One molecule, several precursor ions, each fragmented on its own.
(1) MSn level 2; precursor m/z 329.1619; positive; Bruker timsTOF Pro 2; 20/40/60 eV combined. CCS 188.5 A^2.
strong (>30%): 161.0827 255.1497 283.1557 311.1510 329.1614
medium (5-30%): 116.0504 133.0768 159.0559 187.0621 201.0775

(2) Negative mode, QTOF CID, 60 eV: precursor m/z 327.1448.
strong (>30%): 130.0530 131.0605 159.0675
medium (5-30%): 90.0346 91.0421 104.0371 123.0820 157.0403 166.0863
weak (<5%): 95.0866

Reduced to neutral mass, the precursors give 328.1546 from 329.1619 as [M+H]+, 328.1521 from 327.1448 as [M-H]-.
FORMULA	C17H20N4O3
FRAGMENTS	from the [M-H]- precursor, 166.0863 C9H12NO2-; 159.0675 C8H7N4-; 123.0820 C8H11O-; 95.0866 C7H11-; 90.0346 C6H4N-
SMILES	O=C(CC1(C(=O)O)CCCCC1)Nc1cccc(-n2ccnn2)c1
